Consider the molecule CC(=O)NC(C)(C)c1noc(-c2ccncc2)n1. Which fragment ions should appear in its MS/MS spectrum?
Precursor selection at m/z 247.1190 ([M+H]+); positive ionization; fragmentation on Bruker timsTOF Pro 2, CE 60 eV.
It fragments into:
+ [up to 5%]: 120.056 [C6H6N3+] | ++ [5 to 30%]: 78.035 [C5H4N+] 105.045 | +++ [over 30%]: 79.042 [C5H5N+]
